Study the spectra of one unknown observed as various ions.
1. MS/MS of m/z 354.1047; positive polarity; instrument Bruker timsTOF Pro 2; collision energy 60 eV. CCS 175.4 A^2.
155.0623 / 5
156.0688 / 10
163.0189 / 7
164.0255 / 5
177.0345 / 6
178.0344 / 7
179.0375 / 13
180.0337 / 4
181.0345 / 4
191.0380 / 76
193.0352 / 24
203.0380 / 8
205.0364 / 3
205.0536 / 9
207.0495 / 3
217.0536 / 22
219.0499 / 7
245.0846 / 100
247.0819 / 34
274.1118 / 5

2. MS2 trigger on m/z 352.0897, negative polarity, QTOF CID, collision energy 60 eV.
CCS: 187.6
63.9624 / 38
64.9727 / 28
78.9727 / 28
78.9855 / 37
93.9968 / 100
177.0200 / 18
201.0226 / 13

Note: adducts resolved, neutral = 353.0974 from 354.1047 as [M+H]+; 353.0970 from 352.0897 as [M-H]-.
FORMULA: C16H20ClN3O2S
FRAGMENTS: from the [M+H]+ precursor, 245.0846 C14H14ClN2+; 217.0536 C12H10ClN2+; 191.0380 C10H8ClN2+; 179.0375 C9H8ClN2+; 156.0688 C10H8N2+
SMILES: CS(=O)(=O)NCC1CCCN(c2ccnc3ccc(Cl)cc23)C1
